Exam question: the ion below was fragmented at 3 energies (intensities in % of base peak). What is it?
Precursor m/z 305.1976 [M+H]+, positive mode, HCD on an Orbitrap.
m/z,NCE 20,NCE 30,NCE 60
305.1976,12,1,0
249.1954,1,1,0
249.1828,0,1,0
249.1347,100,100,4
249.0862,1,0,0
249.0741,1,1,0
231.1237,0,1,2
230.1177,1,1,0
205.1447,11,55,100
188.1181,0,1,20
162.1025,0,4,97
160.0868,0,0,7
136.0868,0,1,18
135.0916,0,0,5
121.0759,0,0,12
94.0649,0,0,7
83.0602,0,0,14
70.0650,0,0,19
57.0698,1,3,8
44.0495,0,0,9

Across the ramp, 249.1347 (C12H17N4O2+) is the base peak at the low end and 205.1447 (C11H17N4+) at the high end.
Fragments	249.1347 C12H17N4O2+; 205.1447 C11H17N4+; 188.1181 C11H14N3+; 162.1025 C9H12N3+; 136.0868 C7H10N3+; 121.0759 C7H9N2+; 83.0602 C4H7N2+; 70.0650 C4H8N+
Formula	C16H24N4O2
Smiles	n1nc(C2CC2)ccc1N1CCN(C(=O)OC(C)(C)C)CC1
